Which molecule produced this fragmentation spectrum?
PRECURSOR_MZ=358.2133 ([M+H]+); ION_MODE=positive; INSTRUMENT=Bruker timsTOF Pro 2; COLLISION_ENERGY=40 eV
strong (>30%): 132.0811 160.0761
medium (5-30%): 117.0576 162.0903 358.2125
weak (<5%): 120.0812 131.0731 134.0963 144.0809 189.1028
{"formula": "C20H27N3O3", "smiles": "Cc1ccc(C(=O)N2CCC(C3CCC(C(N)=O)O3)CC2)c(C2CC2)n1", "name": "(2R,5S)-5-[1-(2-cyclopropyl-6-methylpyridine-3-carbonyl)piperidin-4-yl]oxolane-2-carboxamide"}
